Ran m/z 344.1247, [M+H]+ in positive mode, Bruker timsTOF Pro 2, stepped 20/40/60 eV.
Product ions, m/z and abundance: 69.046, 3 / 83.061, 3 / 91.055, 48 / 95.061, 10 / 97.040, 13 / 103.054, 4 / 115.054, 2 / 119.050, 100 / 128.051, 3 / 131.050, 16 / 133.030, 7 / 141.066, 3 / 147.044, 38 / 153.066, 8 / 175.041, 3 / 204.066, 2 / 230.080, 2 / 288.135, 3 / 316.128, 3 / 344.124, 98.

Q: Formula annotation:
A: C17H17N3O5
Q: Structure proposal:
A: Cc1noc(COC2CN(C(=O)C3Cc4ccccc4C(=O)O3)C2)n1
